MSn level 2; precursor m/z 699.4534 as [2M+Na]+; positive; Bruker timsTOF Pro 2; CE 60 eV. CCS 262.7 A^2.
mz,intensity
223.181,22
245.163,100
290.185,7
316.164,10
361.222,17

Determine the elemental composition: C17H30N4O3
Main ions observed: 361.222 C17H30N4NaO3+, 245.163 C13H22N2NaO+, 223.181 C13H23N2O+
Structural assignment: O=C(NC(=O)NCC)C(C)N1CCN(C(=O)C2CCCCC2)CC1
